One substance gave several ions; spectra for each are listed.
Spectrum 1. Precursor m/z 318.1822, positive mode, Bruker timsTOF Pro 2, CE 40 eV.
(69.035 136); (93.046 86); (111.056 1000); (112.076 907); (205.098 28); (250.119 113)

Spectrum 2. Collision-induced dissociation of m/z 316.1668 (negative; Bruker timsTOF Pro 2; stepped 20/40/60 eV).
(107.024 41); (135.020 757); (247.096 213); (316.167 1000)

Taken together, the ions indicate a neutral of 317.1749 from 318.1822 as [M+H]+; 317.1741 from 316.1668 as [M-H]-.
State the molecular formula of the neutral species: C17H23N3O3
For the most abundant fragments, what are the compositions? from the [M-H]- precursor, 247.096 C12H13N3O3-; 135.020 C6H3N2O2-; 107.024 C5H3N2O-
Write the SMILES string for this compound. O=C(Nc1ccc(OC2CCCC2)nc1)C1CC(C)CC(=O)N1
